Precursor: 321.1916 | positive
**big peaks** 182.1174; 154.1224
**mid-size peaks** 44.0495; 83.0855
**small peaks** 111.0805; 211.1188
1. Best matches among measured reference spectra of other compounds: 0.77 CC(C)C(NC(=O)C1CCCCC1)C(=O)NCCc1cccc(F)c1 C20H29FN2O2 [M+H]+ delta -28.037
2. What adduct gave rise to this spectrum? [M+H]+
3. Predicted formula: C16H24N4O3
4. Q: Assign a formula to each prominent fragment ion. 182.1174 C10H16NO2+; 154.1224 C9H16NO+; 111.0805 C7H11O+; 83.0855 C6H11+; 44.0495 C2H6N+
5. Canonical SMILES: CC(NC(=O)C1CCCCC1)C(=O)NCc1nc(C2CC2)no1
6. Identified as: 2-(cyclohexylformamido)-N-[(3-cyclopropyl-1,2,4-oxadiazol-5-yl)methyl]propanamide
7. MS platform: Orbitrap ID-X
8. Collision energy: NCE 20
